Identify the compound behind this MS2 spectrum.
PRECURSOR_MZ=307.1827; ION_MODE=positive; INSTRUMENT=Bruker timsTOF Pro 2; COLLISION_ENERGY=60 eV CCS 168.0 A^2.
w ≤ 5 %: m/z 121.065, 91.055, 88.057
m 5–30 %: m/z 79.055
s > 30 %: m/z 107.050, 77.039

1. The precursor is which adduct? [M+H]+
2. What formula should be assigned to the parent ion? C17H24FN2O2+
3. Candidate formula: C17H23FN2O2
4. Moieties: amide, tertiary amine, benzene ring, pyrrolidine
5. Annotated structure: NC(=O)C1CC(F)CN1Cc1ccccc1OC1CCCC1
